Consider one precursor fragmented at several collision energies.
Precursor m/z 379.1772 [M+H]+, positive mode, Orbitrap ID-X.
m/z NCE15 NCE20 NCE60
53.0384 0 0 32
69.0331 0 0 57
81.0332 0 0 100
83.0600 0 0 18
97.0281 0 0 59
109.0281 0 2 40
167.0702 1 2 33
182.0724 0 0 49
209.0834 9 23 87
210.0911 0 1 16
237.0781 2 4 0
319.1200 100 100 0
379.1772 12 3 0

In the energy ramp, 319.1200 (C15H16FN4O3+) starts as the base peak and 81.0332 (C5H5O+) ends as it.
{"fragments": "319.1200 C15H16FN4O3+, 209.0834 C9H10FN4O+, 182.0724 C8H9FN3O+, 167.0702 C9H11O3+, 109.0281 C6H5O2+, 97.0281 C5H5O2+, 83.0600 C4H7N2+, 81.0332 C5H5O+", "formula": "C18H23FN4O4", "smiles": "Cc1nc(N2CCN(C(=O)c3ccc(COC(C)C)o3)CC2)[nH]c(=O)c1F"}
